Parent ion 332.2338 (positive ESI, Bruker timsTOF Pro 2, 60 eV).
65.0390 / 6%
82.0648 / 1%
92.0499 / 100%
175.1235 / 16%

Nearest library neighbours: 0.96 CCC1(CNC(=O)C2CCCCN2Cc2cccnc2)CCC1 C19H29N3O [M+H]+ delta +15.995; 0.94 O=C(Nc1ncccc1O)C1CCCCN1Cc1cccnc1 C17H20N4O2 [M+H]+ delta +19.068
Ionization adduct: [M+H]+
What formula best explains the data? C19H29N3O2
Which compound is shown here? N-methyl-N-[(oxan-2-yl)methyl]-1-[(pyridin-3-yl)methyl]piperidine-2-carboxamide
Annotated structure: C1CCOC(CN(C)C(=O)C2CCCCN2Cc2cccnc2)C1
